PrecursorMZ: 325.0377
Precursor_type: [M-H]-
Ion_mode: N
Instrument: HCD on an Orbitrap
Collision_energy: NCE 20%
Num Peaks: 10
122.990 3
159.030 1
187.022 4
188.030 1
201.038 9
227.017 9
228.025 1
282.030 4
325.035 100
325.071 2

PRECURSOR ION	C13H8F3N4OS-
FORMULA	C13H9F3N4OS
SMILES	O=C(Cc1cccs1)Nc1cnc2cc(C(F)(F)F)nn2c1
